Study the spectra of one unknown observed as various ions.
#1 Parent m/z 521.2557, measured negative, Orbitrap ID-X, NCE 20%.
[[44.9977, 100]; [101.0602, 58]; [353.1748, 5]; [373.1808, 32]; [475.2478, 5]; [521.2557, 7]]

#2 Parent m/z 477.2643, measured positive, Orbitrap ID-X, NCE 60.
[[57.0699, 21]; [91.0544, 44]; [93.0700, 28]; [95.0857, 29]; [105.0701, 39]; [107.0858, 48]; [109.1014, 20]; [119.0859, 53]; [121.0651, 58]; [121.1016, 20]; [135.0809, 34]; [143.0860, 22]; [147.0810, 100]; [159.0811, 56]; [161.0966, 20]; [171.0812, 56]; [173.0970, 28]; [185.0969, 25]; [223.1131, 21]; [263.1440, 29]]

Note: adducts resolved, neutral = 476.2575 from 521.2557 as [M+HCOO]-; 476.2570 from 477.2643 as [M+H]+.
formula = C27H37FO6
fragments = from the [M+HCOO]- precursor, 475.2478 C27H36FO6-, 353.1748 C22H25O4-, 101.0602 C5H9O2-, 44.9977 CHO2-
class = Lipids and lipid-like molecules > Steroids and steroid derivatives > Hydroxysteroids
smiles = CCCCC(=O)OC1(C(=O)CO)C(C)CC2C3CCC4=CC(=O)C=CC4(C)C3(F)C(O)CC21C
